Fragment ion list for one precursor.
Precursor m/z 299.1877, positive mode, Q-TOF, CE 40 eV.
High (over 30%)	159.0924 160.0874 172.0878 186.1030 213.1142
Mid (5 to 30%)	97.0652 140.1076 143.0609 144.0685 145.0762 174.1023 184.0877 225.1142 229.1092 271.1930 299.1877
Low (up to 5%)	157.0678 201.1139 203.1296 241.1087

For [M+H]+ the neutral molecule weighs 299.1877 - 1.0073 = 298.1804.
At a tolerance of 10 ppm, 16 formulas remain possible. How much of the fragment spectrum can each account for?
C17H22N4O +3.6 ppm, 99%
C13H27FO6 +4.2 ppm, 18%
C9H26N6O3S +5.7 ppm, 57%
C10H19FN10 +8.7 ppm, 72%
m/z 140.1076: C8H14NO+ (C17H22N4O); unassigned (C10H19FN10).
Chosen: C17H22N4O. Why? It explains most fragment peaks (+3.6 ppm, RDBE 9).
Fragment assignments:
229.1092 C12H13N4O+, loss of C5H10
213.1142 C12H13N4+, loss of C5H10O
186.1030 C11H12N3+, loss of C6H11NO
184.0877 C11H10N3+, loss of C6H13NO
172.0878 C10H10N3+, loss of C7H13NO
160.0874 C9H10N3+, loss of C8H13NO
140.1076 C8H14NO+, loss of C9H9N3
Candidate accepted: c1(C)ccc2ncnc(N3CCNC(=O)C3CC(C)C)c2c1, C17H22N4O.
